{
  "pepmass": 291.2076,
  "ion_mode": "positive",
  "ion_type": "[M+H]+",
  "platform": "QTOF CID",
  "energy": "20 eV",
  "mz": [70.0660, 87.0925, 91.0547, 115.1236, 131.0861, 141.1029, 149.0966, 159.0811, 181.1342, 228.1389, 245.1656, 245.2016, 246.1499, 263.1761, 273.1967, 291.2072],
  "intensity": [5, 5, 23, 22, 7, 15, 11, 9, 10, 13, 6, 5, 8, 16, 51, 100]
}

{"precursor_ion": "C17H27N2O2+", "fragments": "273.1967 C17H25N2O+, 115.1236 C6H15N2+, 91.0547 C7H7+", "neutral_losses": "H2O (water) to 273.1967", "formula": "C17H26N2O2", "groups": "amide; alcohol; tertiary amine; benzene ring; pyrrolidine", "smiles": "CN(C)C1CCN(C(=O)C(C)(O)CCc2ccccc2)C1", "name": "1-[3-(dimethylamino)pyrrolidin-1-yl]-2-hydroxy-2-methyl-4-phenylbutan-1-one"}
